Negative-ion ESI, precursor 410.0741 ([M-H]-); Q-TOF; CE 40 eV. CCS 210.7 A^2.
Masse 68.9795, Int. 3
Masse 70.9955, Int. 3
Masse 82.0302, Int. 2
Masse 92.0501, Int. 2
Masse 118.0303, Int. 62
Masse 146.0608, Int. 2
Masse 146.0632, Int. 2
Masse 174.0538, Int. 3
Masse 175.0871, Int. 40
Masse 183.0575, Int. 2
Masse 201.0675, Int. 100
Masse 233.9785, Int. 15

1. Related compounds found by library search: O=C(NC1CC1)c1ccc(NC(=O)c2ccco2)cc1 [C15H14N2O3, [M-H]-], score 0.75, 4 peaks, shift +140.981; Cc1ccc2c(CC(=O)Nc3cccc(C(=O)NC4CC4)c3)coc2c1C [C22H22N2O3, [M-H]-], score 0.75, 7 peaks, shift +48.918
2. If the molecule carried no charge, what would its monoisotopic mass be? 411.0808
3. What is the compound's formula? C21H18ClN3O2S
4. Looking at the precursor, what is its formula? C21H17ClN3O2S-
5. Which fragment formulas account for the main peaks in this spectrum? 201.0675 C11H9N2O2-; 175.0871 C10H11N2O-; 118.0303 C7H4NO-
6. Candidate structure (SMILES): O=C(Cc1csc(-c2ccccc2Cl)n1)Nc1cccc(C(=O)NC2CC2)c1
